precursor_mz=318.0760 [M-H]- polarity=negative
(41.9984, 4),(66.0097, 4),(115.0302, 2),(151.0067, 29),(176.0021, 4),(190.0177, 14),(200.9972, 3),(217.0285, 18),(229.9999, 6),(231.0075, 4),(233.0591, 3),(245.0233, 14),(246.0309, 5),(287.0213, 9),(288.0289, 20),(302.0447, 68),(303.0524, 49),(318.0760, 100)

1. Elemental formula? C14H14ClN5O2
2. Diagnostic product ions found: 41.9984 = cyanate
3. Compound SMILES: Cn1c(=O)c2c(nc(Nc3cccc(Cl)c3)n2C)n(C)c1=O
4. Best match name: 8-(3-chloroanilino)-1,3,7-trimethyl-3,7-dihydro-1H-purine-2,6-dione
5. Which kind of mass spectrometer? Orbitrap ID-X, MSn scans merged into one pseudo-MS2
6. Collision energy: NCE 20/40/45/60 merged
